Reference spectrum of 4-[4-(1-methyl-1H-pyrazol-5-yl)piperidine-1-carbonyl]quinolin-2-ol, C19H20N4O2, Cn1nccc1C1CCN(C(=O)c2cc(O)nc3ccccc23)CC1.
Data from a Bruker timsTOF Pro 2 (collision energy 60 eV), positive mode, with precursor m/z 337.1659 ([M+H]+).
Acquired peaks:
| ProductMz | abundance |
| ---: | ---: |
| 89.0396 | 11 |
| 116.0504 | 100 |
| 128.0506 | 9 |
| 144.0452 | 9 |
| 146.0608 | 2 |
